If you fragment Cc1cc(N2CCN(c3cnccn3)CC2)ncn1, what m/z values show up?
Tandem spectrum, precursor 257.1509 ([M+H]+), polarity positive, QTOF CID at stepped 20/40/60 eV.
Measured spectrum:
79.0296 9
92.0499 7
95.0608 4
108.0669 4
109.0759 13
122.0717 5
133.0636 3
136.0873 24
148.0872 35
257.1514 100
CCS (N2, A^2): 162.7
